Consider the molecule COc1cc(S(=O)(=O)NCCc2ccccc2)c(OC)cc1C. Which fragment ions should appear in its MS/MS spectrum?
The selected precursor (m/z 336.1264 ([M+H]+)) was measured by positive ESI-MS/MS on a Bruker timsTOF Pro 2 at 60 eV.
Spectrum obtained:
**Large (30-100%)** 77.039 [C6H5+], 91.055 [C7H7+], 105.071 [C8H9+]
**Medium (5-30%)** 65.039, 79.055 [C6H7+], 103.055 [C8H7+], 105.034 [C7H5O+], 106.042 [C7H6O+], 108.058 [C7H8O+], 121.029, 124.052, 139.076 [C8H11O2+]
